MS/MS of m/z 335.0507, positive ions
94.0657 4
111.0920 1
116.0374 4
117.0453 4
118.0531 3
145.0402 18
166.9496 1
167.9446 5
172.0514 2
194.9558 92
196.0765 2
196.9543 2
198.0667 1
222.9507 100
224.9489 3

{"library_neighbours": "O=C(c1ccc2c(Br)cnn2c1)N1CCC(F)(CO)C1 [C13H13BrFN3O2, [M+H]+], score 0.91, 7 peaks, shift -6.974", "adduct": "[M+H]+", "formula": "C14H15BrN4O", "precursor_ion": "C14H16BrN4O+", "fragments": "222.9507 C8H4BrN2O+; 194.9558 C7H4BrN2+; 145.0402 C8H5N2O+", "name": "rac-(1R,5S)-3-{3-bromopyrazolo[1,5-a]pyridine-4-carbonyl}-3-azabicyclo[3.2.0]heptan-1-amine", "smiles": "NC12CCC1CN(C(=O)c1cccn3ncc(Br)c13)C2", "instrument": "Bruker timsTOF Pro 2", "collision_energy": "40 eV", "ccs": "164.2"}
